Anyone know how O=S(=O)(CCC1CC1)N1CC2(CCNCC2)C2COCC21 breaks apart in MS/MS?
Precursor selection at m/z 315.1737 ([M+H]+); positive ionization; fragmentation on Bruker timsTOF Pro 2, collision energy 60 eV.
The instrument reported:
INTENSE (over 30%): m/z 94.0658, 96.0814, 108.0814, 151.1235
MODERATE (5 to 30%): m/z 80.0503, 82.0658, 93.0581, 95.0732, 106.0657, 110.0969, 122.0970, 124.0762
CCS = 182.1
